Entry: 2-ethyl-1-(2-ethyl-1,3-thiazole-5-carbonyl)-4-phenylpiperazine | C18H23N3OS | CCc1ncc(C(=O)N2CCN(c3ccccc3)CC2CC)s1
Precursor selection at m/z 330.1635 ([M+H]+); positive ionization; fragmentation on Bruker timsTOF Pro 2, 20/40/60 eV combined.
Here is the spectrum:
+++ > 30 % | 112.0222 140.0169 330.1645
++ 5–30 % | 183.0593 189.1390
+ ≤ 5 % | 132.0814 259.0904
CCS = 184.0
